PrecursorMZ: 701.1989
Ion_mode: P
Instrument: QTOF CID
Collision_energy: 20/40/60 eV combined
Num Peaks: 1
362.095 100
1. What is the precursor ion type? [2M+Na]+
2. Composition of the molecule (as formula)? C18H17N3O2S
